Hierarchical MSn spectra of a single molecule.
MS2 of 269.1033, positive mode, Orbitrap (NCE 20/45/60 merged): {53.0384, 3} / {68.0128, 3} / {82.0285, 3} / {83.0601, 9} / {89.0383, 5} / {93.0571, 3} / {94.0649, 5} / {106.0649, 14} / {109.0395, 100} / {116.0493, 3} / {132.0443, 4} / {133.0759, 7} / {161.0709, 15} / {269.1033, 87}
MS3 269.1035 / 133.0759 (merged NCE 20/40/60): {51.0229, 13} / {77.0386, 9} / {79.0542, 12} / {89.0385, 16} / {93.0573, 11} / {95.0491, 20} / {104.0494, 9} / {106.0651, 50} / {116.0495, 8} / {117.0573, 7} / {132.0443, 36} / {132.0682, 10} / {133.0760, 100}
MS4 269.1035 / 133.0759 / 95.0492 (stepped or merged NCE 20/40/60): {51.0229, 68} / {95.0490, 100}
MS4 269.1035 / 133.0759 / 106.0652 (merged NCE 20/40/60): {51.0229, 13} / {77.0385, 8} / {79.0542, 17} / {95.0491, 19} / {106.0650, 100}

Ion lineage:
C14H13N4O2+, minus C6H4N2O2 gives C8H9N2+, minus CHN gives C7H8N+
{"adduct": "[M+H]+", "formula": "C14H12N4O2", "smiles": "Cc1[nH]ncc1C(=O)Nc1cccc(-c2cnco2)c1"}
